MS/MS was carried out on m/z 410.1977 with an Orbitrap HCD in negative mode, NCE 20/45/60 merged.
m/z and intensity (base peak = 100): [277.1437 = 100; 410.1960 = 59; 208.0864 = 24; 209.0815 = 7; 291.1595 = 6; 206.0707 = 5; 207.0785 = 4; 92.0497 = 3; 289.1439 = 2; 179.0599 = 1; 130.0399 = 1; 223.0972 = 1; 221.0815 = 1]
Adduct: [M-H]-
Formula: C25H25N5O
Groups: amide; benzene ring; piperidine; pyrimidine
Name: N-PHENYL-2-[7-PHENYL-4-(PIPERIDIN-1-YL)-5H-PYRROLO[3,2-D]PYRIMIDIN-5-YL]ACETAMIDE
Smiles: O=C(Cn1cc(-c2ccccc2)c2ncnc(N3CCCCC3)c21)Nc1ccccc1
